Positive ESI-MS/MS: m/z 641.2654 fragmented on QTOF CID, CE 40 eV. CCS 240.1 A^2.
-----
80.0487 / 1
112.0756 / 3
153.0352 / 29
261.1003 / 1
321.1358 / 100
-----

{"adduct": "[2M+H]+", "formula": "C15H17FN4O3", "precursor_ion": "C30H35F2N8O6+", "groups": "amide; alcohol; methoxy; benzene ring; pyrrolidine; aryl fluoride", "name": "{2-fluoro-4-[(3S,4S)-3-methoxy-4-(1H-1,2,3-triazol-4-yl)pyrrolidine-1-carbonyl]phenyl}methanol", "smiles": "COC1CN(C(=O)c2ccc(CO)c(F)c2)CC1c1c[nH]nn1"}
